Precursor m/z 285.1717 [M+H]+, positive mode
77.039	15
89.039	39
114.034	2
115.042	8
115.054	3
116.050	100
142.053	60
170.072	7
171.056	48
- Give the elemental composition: C16H20N4O
- Formula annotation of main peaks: 171.056 C10H7N2O+, 170.072 C10H8N3+, 142.053 C9H6N2+, 77.039 C6H5+
- Notable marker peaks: 77.039 = phenyl
- Output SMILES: CC1CN(C)CCN1C(=O)c1ccn(-c2ccccc2)n1
- Instrument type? Bruker timsTOF Pro 2
- Energy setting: 60 eV
- Collision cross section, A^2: 167.3
